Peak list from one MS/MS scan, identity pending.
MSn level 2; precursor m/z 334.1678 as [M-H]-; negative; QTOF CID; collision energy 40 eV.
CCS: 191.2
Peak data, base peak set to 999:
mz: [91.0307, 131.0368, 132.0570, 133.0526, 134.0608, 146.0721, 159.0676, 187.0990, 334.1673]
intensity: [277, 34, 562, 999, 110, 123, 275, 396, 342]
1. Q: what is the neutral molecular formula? C19H21N5O
2. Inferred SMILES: Cc1ccc(C(=O)N2CCC(Nc3ncnn4cccc34)CC2)cc1
